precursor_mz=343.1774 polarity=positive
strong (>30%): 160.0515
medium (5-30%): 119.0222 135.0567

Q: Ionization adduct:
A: [M+H]+
Q: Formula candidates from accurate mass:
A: C18H22N4O3 (+2.7 ppm), C18H25ClF2N2 (+7.9 ppm), C12H27ClN4O5 (+9.1 ppm); 47 CHNOPSFCl formulas within 10 ppm
Q: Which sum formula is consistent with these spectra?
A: C18H22N4O3
Q: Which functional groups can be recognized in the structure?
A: carboxylic acid; amide; benzene ring
Q: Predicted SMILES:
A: Cc1nc(C)n(-c2ccc(C(=O)N(CC(C)C(=O)O)C3CC3)cc2)n1
Q: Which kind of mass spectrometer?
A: Bruker timsTOF Pro 2
Q: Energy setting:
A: stepped 20/40/60 eV
